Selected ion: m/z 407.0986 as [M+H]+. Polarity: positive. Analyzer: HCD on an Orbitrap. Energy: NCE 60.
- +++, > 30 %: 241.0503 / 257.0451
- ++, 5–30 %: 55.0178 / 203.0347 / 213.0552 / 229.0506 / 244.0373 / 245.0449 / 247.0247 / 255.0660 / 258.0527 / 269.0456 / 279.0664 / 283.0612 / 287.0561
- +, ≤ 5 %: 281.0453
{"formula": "C19H18O10", "smiles": "c1c(O)c(C2OC(CO)C(O)C(O)C2O)c2oc3ccc(O)cc3c(=O)c2c1O", "name": "Lancerin"}
